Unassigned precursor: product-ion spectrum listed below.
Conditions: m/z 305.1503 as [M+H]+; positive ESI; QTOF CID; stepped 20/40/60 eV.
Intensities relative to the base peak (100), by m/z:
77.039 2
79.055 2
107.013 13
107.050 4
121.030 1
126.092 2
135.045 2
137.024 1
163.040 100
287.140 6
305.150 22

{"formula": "C16H20N2O4", "smiles": "CN1CCC(CNC(=O)c2cccc3c2OCCO3)CC1=O"}
